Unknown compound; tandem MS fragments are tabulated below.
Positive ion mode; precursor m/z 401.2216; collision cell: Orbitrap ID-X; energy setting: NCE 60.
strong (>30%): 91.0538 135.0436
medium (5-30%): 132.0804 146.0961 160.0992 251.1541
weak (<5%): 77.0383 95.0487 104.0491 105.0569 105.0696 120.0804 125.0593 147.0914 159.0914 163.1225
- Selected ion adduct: [M+H]+
- From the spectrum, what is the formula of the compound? C26H28N2O2
- Assigned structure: COc1ccc(C(=O)CC(c2ccccc2)N2CCN(c3ccccc3)CC2)cc1
